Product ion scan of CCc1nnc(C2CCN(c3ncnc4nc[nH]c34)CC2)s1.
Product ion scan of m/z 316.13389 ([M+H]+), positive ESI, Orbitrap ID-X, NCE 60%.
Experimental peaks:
strong (>30%): 148.06168 155.06365 181.07944 200.09317
medium (5-30%): 93.05721 174.07758 202.10881 229.11985
